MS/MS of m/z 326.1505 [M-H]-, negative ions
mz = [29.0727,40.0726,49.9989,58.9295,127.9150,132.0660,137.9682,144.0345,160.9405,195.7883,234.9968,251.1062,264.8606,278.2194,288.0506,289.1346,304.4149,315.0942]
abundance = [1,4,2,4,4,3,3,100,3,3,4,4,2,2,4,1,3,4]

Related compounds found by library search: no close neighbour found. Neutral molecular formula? C18H21N3O3. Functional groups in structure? amide, alcohol, benzene ring. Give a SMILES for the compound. O=C(NCC1(CO)CCC1)c1ccc(-c2nc(C3CC3)no2)cc1. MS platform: Bruker timsTOF Pro 2. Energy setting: 60 eV. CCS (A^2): 199.2.
